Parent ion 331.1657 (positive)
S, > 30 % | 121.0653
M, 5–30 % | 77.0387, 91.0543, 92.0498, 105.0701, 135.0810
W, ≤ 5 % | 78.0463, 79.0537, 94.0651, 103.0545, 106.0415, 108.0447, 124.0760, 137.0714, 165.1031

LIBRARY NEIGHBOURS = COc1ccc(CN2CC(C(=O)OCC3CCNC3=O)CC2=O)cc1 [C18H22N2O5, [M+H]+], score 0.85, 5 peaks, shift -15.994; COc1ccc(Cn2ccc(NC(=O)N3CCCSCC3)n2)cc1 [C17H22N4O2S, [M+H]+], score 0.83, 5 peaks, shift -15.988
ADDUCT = [M+H]+
NEUTRAL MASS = 330.1580
FORMULA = C18H22N2O4
FRAGMENTS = 135.0810 C9H11O+; 121.0653 C8H9O+; 91.0543 C7H7+
DIAGNOSTIC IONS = 91.0543 = benzyl/tropylium; 77.0387 = phenyl
GROUPS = amide; methoxy; benzene ring; pyridine
SMILES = COc1cccc(COC(C)C(=O)NCc2cccnc2OC)c1
INSTRUMENT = Bruker timsTOF Pro 2
COLLISION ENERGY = 40 eV
CCS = 171.5
